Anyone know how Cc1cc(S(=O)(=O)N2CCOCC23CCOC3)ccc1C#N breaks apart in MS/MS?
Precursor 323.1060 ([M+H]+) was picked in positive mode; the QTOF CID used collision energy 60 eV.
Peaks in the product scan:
83.0499/16  89.0393/100  116.0501/100  144.0557/2
Collision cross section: 183.4
